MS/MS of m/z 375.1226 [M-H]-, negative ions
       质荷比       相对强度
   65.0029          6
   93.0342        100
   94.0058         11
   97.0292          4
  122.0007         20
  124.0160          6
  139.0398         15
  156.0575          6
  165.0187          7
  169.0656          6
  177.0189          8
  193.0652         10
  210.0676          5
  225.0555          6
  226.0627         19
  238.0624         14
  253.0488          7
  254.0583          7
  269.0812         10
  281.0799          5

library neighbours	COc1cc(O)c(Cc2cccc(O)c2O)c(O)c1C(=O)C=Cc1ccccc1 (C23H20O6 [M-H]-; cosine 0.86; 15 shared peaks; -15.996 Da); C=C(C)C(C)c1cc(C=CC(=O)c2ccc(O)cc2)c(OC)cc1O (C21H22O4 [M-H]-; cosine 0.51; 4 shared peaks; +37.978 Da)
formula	C23H20O5
class	Phenylpropanoids and polyketides > Diarylheptanoids > Linear diarylheptanoids
smiles	COc1cc(O)c(Cc2ccccc2O)c(O)c1C(=O)C=Cc1ccccc1
name	2',4'-dihydroxy-3'-(2-hydroxy benzyl)-6'-methoxy chalcone
instrument	Orbitrap ID-X
collision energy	NCE 60
